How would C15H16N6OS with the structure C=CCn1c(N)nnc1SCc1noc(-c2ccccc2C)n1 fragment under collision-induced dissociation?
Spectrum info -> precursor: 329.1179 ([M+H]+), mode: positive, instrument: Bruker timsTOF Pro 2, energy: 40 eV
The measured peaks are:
119.051 100
118.066 49
91.055 44 C7H7+
157.055 32 C5H9N4S+
141.024 30 C4H5N4S+
116.016 15
117.024 12 C2H5N4S+
123.068 11 C5H7N4+
156.047 7
204.022 6
175.087 6 C10H11N2O+
143.074 4
155.039 4 C5H7N4S+
127.008 4 C3H3N4S+
128.016 4
117.058 3
129.024 3 C3H5N4S+
173.072 2 C10H9N2O+
174.080 2
135.068 2
